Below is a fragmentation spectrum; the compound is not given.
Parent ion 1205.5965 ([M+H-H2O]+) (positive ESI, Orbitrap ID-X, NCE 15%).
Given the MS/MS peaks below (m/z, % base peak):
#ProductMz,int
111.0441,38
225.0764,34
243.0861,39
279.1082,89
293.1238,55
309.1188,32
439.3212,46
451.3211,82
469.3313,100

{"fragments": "293.1238 C12H21O8+; 279.1082 C11H19O8+; 243.0861 C11H15O6+", "formula": "C58H94O27", "np_class": "Terpenoids > Triterpenoids > Oleanane triterpenoids", "groups": "ester, alcohol, glycoside", "smiles": "C12=CCC3C4(C)CC(O)C(OC5OC(CO)C(O)C(O)C5O)C(C)(CO)C4C(O)CC3(C)C1(C)CCC1(C(=O)OC3OCC(O)C(O)C3OC3OC(C)C(OC4OCC(O)C(OC5OC(C)C(O)C(O)C5O)C4O)C(O)C3O)CCC(C)(C)CC21", "name": "Mi-saponin A"}
